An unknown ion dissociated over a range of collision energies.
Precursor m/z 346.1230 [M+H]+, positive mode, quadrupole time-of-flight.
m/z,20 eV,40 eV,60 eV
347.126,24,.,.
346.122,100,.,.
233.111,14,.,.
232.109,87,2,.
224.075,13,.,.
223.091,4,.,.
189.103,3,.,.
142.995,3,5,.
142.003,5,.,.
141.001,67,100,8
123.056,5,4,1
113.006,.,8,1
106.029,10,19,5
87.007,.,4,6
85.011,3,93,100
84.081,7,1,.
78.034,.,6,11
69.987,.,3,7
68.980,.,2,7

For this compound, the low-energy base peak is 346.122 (C17H20N3O3S+) and the high-energy base peak is 85.011 (C4H5S+).
Q: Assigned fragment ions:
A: 232.109 C12H14N3O2+, 224.075 C11H14NO2S+, 141.001 C6H5O2S+, 106.029 C6H4NO+, 85.011 C4H5S+, 78.034 C5H4N+
Q: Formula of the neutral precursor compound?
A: C17H19N3O3S
Q: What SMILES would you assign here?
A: CSc1ccc(C(=O)N2CCC(NC(=O)c3cccnc3)CC2)o1
